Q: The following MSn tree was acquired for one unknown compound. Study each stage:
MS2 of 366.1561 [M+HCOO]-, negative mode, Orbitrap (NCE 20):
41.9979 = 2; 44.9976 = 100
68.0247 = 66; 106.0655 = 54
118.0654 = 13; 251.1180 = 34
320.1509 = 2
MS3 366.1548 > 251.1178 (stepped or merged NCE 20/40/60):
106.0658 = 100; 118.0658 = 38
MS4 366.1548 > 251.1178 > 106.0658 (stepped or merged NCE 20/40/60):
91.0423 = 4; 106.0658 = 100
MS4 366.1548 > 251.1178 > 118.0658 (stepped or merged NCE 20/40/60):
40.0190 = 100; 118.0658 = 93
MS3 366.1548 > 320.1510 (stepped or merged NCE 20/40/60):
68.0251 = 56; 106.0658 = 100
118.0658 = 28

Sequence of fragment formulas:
C19H20N5O3- -(C3H5N3O2)-> C16H15N2O- -(C9H7NO)-> C7H8N-
C19H20N5O3- -(C3H5N3O2)-> C16H15N2O- -(C8H7NO)-> C8H8N-
C19H20N5O3- -(CH2O2)-> C18H18N5O-
formula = C18H19N5O
smiles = Cc1cccc(NC(=O)NC(Cn2nccn2)c2ccccc2)c1
